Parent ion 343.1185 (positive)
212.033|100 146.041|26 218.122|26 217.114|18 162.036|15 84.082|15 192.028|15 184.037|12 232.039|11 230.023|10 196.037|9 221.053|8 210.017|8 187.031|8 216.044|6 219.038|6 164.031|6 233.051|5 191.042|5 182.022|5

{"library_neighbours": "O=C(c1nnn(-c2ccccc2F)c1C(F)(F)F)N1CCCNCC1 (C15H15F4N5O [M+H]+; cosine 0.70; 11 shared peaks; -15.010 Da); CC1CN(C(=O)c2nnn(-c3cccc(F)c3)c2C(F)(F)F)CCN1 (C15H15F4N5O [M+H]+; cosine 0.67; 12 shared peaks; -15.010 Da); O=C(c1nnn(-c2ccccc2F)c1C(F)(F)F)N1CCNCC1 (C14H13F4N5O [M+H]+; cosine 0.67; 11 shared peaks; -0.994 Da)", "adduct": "[M+H]+", "candidate_formulas": "C15H14F4N4O (+2.5 ppm), C17H15FN4O3 (-4.7 ppm), C16H23Cl2F3 (-4.9 ppm); 80 CHNOPSFCl formulas within 10 ppm", "formula": "C15H14F4N4O", "diagnostic_ions": "84.082 = tetrahydropyridinium (piperidine type)", "groups": "amide, benzene ring, piperidine, trifluoromethyl, aryl fluoride", "smiles": "O=C(c1nnn(-c2ccc(F)cc2)c1C(F)(F)F)N1CCCCC1", "instrument": "Bruker timsTOF Pro 2", "collision_energy": "40 eV", "ccs": "170.6"}
